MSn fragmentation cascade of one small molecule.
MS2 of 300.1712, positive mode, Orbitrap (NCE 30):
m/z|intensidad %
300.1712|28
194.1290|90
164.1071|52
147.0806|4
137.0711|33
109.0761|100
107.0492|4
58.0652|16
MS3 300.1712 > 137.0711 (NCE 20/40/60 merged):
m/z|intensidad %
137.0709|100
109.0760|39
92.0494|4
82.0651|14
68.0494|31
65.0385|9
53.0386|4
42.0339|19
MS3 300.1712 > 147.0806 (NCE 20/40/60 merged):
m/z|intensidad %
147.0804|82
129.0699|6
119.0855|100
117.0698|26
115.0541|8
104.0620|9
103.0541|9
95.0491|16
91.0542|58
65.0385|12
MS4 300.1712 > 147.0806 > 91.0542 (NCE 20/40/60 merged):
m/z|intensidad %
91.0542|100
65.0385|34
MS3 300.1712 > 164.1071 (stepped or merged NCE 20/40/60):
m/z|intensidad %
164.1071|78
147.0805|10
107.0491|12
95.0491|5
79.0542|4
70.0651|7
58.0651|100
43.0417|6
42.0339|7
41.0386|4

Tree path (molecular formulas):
C17H22N3O2+ -(C10H13NO)-> C7H9N2O+
C17H22N3O2+ -(C7H11N3O)-> C10H11O+ -(C3H4O)-> C7H7+
C17H22N3O2+ -(C7H8N2O)-> C10H14NO+
adduct	[M+H]+
formula	C17H21N3O2
smiles	Cc1n[nH]c(C)c1CC(=O)N1Cc2ccccc2OC(C)C1
